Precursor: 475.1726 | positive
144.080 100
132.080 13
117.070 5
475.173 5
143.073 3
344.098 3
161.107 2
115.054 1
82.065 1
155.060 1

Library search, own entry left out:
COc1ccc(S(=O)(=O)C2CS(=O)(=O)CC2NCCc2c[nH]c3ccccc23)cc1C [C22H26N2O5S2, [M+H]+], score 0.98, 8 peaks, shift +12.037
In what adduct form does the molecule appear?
[M+H]+
Formula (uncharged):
C24H30N2O4S2
Fragmentation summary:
144.080 C10H10N+, 143.073 C10H9N+, 132.080 C9H10N+, 117.070 C9H9+
Output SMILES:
CC(C)(C)c1ccc(S(=O)(=O)C2CS(=O)(=O)CC2NCCc2c[nH]c3ccccc23)cc1
MS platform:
Orbitrap ID-X
Collision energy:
NCE 20/30/60 merged
